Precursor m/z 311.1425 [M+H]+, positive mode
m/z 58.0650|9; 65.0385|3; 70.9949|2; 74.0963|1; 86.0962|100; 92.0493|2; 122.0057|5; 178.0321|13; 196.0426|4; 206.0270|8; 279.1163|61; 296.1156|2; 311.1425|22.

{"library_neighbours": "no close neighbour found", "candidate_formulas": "C15H22N2O3S (+0.4 ppm), C8H22N8OS2 (-1.9 ppm), C13H24FO5P (+2.2 ppm), C12H23FN2O4S (-3.3 ppm); 18 CHNOPSFCl formulas within 5 ppm", "formula": "C15H22N2O3S", "precursor_ion": "C15H23N2O3S+", "smiles": "CCN(CC)CC(=O)Nc1sc2c(c1C(=O)OC)CCC2", "instrument": "Orbitrap ID-X, MSn scans merged into one pseudo-MS2", "collision_energy": "NCE 20/30/40/60 merged"}
